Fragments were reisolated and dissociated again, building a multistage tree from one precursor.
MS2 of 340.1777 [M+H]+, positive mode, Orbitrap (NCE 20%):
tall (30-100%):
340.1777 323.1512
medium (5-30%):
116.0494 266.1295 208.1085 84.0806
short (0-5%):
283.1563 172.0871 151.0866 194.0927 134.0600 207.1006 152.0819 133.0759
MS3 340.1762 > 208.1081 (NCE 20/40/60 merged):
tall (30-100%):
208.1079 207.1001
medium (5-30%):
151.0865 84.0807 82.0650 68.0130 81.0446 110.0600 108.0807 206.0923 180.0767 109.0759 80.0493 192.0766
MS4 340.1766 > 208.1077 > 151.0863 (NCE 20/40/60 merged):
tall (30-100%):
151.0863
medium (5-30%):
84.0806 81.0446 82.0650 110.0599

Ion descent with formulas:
C18H22N5O2+ -(C8H8N2)-> C10H14N3O2+ -(C2H3NO)-> C8H11N2O+
Elemental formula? C18H21N5O2. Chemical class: Benzene and substituted derivatives / Benzonitriles. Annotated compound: Alogliptin. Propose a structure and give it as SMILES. Cn1c(=O)cc(N2CCCC(N)C2)n(Cc2ccccc2C#N)c1=O.
